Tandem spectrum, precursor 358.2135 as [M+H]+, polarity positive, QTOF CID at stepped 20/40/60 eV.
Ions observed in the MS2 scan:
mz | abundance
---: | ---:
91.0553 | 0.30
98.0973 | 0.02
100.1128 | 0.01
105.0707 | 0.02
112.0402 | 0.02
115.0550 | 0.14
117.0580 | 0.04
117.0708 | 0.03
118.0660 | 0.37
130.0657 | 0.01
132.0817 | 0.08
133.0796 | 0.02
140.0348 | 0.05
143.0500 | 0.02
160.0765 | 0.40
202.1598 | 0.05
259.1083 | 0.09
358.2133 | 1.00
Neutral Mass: 357.2052
Precursor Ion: C20H28N3O3+
Fragments: 259.1083 C14H15N2O3+, 160.0765 C10H10NO+, 118.0660 C8H8N+, 115.0550 C9H7+, 91.0553 C7H7+
Diagnostic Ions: 91.0553 = benzyl/tropylium
Formula: C20H27N3O3
Rdbe: 9
Groups: amide; tertiary amine; benzene ring; piperidine
Smiles: Cc1cc(OCC(=O)NCc2ccc(CN3CCC(C)CC3)cc2)no1
